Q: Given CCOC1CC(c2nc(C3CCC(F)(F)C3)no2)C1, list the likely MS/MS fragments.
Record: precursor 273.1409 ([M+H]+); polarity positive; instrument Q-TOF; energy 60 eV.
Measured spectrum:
strong (>30%): 85.0449
medium (5-30%): 83.0292 69.0083 81.0334 65.0390 80.0497 110.0407 127.0671
Ion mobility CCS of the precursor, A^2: 154.6
